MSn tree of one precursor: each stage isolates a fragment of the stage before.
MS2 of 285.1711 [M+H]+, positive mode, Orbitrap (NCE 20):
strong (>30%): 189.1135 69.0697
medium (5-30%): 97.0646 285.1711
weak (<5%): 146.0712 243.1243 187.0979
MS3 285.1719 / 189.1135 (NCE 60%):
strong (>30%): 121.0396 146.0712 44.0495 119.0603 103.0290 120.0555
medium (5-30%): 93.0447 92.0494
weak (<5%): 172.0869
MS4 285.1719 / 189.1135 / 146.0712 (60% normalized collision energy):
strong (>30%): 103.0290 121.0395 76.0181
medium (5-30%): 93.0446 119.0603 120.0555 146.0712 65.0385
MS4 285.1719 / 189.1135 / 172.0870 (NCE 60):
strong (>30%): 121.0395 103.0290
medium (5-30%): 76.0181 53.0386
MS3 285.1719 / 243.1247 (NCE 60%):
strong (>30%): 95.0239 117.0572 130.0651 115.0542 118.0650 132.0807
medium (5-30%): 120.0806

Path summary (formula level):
C16H21N4O+, minus C6H8O gives C10H13N4+, minus C2H5N gives C8H8N3+
C16H21N4O+, minus C6H8O gives C10H13N4+, minus H3N gives C10H10N3+
C16H21N4O+, minus C3H6 gives C13H15N4O+
Formula	C16H20N4O
Smiles	N#Cc1cccc(N2CCN(C(=O)C3CCCC3)CC2)n1
Name	6-(4-cyclopentanecarbonylpiperazin-1-yl)pyridine-2-carbonitrile
